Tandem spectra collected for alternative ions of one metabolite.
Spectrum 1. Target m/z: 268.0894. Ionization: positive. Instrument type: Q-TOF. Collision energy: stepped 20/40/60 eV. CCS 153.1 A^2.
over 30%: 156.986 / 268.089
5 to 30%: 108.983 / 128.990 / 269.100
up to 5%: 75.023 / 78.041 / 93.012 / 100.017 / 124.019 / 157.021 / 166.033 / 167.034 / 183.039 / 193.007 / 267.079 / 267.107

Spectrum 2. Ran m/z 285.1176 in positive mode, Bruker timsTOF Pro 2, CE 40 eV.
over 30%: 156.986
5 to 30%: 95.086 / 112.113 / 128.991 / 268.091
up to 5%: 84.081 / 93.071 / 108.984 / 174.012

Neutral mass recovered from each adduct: 284.1087 from 268.0894 as [M+H-NH3]+; 284.1103 from 285.1176 as [M+H]+.
{"formula": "C14H18ClFN2O", "fragments": "from the [M+H]+ precursor, 268.091 C14H16ClFNO+, 156.986 C7H3ClFO+, 128.991 C6H3ClF+, 112.113 C7H14N+, 95.086 C7H11+", "smiles": "c1(Cl)ccc(C(=O)N2CCCCC2C(C)N)c(F)c1"}
